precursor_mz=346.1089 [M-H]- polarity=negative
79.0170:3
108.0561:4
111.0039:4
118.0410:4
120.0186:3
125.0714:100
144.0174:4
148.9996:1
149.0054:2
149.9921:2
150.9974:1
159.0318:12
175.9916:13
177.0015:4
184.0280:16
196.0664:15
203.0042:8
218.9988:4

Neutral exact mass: 347.1164. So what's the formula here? C14H17N7O2S. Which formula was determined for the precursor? C14H16N7O2S-. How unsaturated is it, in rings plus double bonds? 10. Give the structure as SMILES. n1nn(C)cc1-c1noc(Cc2csc(NC(=O)C(C)(C)C)n2)n1. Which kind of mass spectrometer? Bruker timsTOF Pro 2. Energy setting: 40 eV. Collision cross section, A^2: 207.2.
